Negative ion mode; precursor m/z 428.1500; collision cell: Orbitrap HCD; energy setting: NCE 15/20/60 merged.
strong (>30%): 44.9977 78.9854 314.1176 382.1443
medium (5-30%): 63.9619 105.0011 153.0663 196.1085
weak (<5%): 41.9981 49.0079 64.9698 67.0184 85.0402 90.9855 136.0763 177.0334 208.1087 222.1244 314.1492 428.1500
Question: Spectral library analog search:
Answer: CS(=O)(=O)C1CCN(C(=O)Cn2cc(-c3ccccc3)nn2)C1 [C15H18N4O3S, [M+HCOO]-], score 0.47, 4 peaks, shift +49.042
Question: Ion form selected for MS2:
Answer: [M+HCOO]-
Question: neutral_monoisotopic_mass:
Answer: 383.1515
Question: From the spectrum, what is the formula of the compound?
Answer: C17H25N3O5S
Question: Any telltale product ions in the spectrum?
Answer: 41.9981 = cyanate
Question: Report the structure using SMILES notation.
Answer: O=C(NCCN1CCS(=O)(=O)CC1)C1CCCCN1C(=O)c1ccco1
